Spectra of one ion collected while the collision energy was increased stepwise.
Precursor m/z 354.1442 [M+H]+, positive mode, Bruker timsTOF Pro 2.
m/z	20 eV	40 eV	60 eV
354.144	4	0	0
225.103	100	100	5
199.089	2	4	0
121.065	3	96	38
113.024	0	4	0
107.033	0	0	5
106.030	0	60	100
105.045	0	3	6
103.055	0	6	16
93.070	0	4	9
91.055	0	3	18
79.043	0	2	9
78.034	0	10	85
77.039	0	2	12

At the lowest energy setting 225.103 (C14H13N2O+) is the base peak; at the highest, 106.030 (C6H4NO+) is.
FRAGMENTS	225.103 C14H13N2O+, 106.030 C6H4NO+, 103.055 C8H7+, 91.055 C7H7+, 78.034 C5H4N+, 77.039 C6H5+
FORMULA	C19H19N3O4
SMILES	CC(NC(=O)C1(C(=O)O)CC1)c1ccc(NC(=O)c2ccncc2)cc1
